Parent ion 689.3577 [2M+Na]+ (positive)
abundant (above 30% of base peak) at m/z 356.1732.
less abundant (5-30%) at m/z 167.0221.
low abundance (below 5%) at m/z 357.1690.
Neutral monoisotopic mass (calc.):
333.1841
What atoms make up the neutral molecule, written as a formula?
C21H23N3O
Product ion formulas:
356.1732 C21H23N3NaO+, 167.0221 C8H4N2NaO+
SMILES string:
c12ccccc1CC(N(CCC)C(=O)c1cccc3cn[nH]c13)CC2
Instrument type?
Bruker timsTOF Pro 2
Energy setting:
60 eV
Collision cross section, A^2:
245.4
